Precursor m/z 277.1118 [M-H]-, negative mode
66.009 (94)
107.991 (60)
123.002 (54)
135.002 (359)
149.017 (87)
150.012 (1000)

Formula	C13H18N4OS
Fragments	150.012 C6H4N3S-, 149.017 C7H5N2S-, 135.002 C6H3N2S-
Rdbe	7
Smiles	CC(Nc1ncnc2ccsc12)C(=O)NC(C)(C)C
Instrument	Orbitrap ID-X
Collision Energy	60% (normalized)
